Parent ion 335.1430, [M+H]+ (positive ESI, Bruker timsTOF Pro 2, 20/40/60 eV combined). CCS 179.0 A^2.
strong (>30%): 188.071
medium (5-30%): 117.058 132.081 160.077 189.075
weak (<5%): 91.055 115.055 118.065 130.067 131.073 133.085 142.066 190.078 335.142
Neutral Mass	334.1351
Precursor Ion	C17H23N2O3S+
Fragments	188.071 C11H10NO2+, 160.077 C10H10NO+, 132.081 C9H10N+, 117.058 C8H7N+, 91.055 C7H7+
Diagnostic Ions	91.055 = benzyl/tropylium
Formula	C17H22N2O3S
Rdbe	8
Groups	amide, lactam, benzene ring
Smiles	CC1CN(C(=O)c2ccc3c(c2)CCC(=O)N3C)CCS(=O)C1
Name	1-methyl-6-(6-methyl-1-oxo-1lambda4,4-thiazepane-4-carbonyl)-1,2,3,4-tetrahydroquinolin-2-one
